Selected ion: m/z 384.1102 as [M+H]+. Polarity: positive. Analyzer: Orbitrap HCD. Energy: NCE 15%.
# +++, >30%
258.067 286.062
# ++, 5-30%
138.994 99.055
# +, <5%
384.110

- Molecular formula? C20H18ClN3O3
- Assigned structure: Cc1cc(NC(=O)C(Cc2ccccc2)NC(=O)c2ccccc2Cl)no1
